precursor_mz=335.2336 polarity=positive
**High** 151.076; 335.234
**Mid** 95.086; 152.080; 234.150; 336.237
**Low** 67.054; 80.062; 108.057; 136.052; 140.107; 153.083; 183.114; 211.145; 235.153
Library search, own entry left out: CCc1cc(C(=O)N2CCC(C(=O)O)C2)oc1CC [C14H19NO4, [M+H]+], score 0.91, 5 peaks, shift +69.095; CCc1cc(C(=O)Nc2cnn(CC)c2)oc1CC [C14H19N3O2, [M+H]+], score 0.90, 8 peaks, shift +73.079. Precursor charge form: [M+H]+. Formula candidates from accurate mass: C19H30N2O3 (+2.0 ppm), C18H35ClO3 (-3.4 ppm), C19H33ClF2 (+7.3 ppm); 16 CHNOPSFCl formulas within 10 ppm. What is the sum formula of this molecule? C19H30N2O3. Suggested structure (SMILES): CCc1cc(C(=O)N2CCC(N3CCOC(C)C3)CC2)oc1CC. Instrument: Bruker timsTOF Pro 2. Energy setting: 20/40/60 eV combined. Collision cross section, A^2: 181.0.
